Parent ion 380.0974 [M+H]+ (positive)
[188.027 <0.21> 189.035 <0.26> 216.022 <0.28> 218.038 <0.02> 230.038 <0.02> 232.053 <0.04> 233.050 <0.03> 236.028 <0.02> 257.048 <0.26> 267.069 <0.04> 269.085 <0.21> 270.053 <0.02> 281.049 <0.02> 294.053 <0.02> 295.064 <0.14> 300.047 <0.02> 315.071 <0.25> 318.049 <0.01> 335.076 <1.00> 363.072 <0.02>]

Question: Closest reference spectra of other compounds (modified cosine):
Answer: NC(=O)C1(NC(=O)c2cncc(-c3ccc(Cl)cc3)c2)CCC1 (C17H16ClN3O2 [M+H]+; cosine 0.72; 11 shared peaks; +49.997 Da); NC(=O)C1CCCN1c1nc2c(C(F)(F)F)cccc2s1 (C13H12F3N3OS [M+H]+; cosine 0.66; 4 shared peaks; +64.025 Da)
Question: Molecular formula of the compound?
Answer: C18H16ClF2N3O2
Question: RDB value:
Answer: 11
Question: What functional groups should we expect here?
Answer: amide; benzene ring; pyridine; aryl chloride
Question: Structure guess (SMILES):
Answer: NC(=O)C1(NC(=O)c2cncc(-c3ccc(Cl)cc3)c2)CC(C(F)F)C1
Question: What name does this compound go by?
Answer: N-[1-carbamoyl-3-(difluoromethyl)cyclobutyl]-5-(4-chlorophenyl)pyridine-3-carboxamide
Question: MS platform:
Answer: Bruker timsTOF Pro 2
Question: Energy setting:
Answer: 40 eV
Question: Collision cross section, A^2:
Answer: 196.1
